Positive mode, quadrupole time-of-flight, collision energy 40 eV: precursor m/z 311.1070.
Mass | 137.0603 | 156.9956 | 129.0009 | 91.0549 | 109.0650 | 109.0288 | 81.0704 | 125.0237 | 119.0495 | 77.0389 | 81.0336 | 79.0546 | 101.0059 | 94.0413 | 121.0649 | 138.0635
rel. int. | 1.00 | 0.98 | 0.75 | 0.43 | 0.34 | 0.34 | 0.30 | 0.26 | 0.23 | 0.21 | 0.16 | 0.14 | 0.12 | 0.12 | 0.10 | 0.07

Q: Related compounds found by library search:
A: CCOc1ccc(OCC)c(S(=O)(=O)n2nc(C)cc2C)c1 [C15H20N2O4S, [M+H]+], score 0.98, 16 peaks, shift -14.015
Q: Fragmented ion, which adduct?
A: [M+H]+
Q: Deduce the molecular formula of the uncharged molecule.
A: C14H18N2O4S
Q: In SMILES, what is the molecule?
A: CCOc1ccc(OCC)c(S(=O)(=O)n2ccc(C)n2)c1
